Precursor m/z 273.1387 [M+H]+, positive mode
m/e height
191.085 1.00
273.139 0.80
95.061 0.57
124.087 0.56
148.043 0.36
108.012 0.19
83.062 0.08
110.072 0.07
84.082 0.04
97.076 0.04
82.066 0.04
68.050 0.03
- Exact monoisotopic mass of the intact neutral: 272.1307
- Give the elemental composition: C11H20N4O2S
- Determine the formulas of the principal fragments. 191.085 C7H15N2O2S+, 148.043 C5H10NO2S+, 124.087 C6H10N3+, 108.012 C2H6NO2S+, 95.061 C5H7N2+
- Inferred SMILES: C1CC(C)CN1S(=O)(=O)N(C)Cc1cnn(C)c1
- MS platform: Bruker timsTOF Pro 2
- Which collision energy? stepped 20/40/60 eV
- Collision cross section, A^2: 166.0
